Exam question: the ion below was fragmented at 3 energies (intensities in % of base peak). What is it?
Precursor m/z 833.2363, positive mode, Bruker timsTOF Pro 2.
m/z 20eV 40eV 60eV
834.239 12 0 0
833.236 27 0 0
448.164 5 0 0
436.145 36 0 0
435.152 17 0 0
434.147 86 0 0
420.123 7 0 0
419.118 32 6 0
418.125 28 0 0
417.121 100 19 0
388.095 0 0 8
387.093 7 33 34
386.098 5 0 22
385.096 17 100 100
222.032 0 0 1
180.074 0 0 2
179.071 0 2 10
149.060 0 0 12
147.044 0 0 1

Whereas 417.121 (C21H22ClN2O5+) is the most intense fragment under gentle conditions, 385.096 (C20H18ClN2O4+) prevails under harsh ones.
Adduct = [2M+H]+
Fragments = 417.121 C21H22ClN2O5+; 385.096 C20H18ClN2O4+; 149.060 C9H9O2+
Formula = C21H21ClN2O5
Smiles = C1(=O)CCCN1c1cc(C(=O)NCc2ccc(OC)c(C(=O)OC)c2)ccc1Cl
